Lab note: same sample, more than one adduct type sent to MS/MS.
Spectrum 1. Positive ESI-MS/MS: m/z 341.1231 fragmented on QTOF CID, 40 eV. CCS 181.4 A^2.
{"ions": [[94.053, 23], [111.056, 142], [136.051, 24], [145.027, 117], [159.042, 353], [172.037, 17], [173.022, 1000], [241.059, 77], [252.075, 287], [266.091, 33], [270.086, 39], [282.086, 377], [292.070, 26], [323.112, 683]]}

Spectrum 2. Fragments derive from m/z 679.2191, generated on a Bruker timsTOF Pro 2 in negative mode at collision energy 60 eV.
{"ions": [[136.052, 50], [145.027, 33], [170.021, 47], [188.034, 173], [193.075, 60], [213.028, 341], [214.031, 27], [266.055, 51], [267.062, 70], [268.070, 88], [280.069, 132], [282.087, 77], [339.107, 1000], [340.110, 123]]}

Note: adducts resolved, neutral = 340.1158 from 341.1231 as [M+H]+, 340.1132 from 679.2191 as [2M-H]-.
- Which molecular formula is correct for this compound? C15H15F3N4O2
- Formula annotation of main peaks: from the [2M-H]- precursor, 339.107 C15H14F3N4O2-, 268.070 C12H9F3N3O-, 266.055 C12H7F3N3O-, 145.027 C7H4F3-, 136.052 C6H6N3O-
- Elucidated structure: CNC(=O)Cn1nc(NC(=O)c2ccc(C(F)(F)F)cc2)cc1C
- Any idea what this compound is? N-{5-methyl-1-[(methylcarbamoyl)methyl]-1H-pyrazol-3-yl}-4-(trifluoromethyl)benzamide
